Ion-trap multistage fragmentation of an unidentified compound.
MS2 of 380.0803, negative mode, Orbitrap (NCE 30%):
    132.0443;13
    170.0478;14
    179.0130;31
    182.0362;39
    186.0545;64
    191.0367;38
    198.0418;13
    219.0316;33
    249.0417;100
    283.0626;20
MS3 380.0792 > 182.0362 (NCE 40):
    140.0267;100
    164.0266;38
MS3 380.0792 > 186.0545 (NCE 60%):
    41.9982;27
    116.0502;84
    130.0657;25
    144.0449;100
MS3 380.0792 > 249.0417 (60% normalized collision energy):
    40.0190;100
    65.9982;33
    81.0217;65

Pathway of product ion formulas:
C20H15ClN3O3- -(C10H11ClO2)-> C10H4N3O-
C20H15ClN3O3- -(C8H5NO)-> C12H10ClN2O2-
ADDUCT	[M-H]-
FORMULA	C20H16ClN3O3
SMILES	c1ccc(N2N=C(C(C)=O)C3C(=O)N(c4ccccc4)C(=O)C32)c(C)c1Cl
